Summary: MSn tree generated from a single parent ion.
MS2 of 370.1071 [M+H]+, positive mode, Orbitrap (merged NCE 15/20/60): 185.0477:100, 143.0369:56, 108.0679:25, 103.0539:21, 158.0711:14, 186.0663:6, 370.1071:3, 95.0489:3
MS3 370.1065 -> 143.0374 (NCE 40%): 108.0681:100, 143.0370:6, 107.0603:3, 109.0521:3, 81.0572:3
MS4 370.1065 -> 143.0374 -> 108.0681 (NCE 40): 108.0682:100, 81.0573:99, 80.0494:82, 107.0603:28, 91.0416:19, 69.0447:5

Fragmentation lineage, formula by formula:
C18H17ClN5O2+ -(C12H9N3O2)-> C6H8ClN2+ -(Cl)-> C6H8N2+
Q: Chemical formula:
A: C18H16ClN5O2
Q: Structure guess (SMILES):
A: CC(=O)Nc1cc(NC(=O)Cc2cnn(-c3ccccc3)n2)ccc1Cl
